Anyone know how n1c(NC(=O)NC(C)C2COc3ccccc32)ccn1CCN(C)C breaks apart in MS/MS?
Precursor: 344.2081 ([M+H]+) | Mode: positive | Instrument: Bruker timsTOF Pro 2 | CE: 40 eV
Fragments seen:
strong (30-100%) at m/z 72.0809 [C4H10N+].
medium (5-30%) at m/z 70.0653 [C4H8N+] 91.0542 [C7H7+] 147.0813 [C10H11O+] 181.1096 [C8H13N4O+].
weak (0-5%) at m/z 119.0861 [C9H11+].
CCS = 181.5
